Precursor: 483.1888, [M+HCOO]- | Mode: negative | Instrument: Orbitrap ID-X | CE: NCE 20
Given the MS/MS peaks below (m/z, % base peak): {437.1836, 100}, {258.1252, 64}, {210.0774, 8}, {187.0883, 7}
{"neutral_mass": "438.1903", "candidate_formulas": "C23H26N4O5 (+0.6 ppm), C17H27N8O4P (+3.0 ppm), C22H31ClN2O5 (-3.5 ppm), C13H33ClFN6O5P (-3.8 ppm), C14H31N8O4PS (-4.7 ppm); 87 CHNOPSFCl formulas within 5 ppm", "formula": "C23H26N4O5", "fragments": "437.1836 C23H25N4O5-; 258.1252 C14H16N3O2-; 187.0883 C11H11N2O-", "rdbe": "13", "smiles": "CCNC(=O)CCc1nc2ccccc2n(CC(=O)Nc2cc(OC)cc(OC)c2)c1=O", "name": "3-(4-{[(3,5-DIMETHOXYPHENYL)CARBAMOYL]METHYL}-3-OXO-3,4-DIHYDROQUINOXALIN-2-YL)-N-ETHYLPROPANAMIDE"}
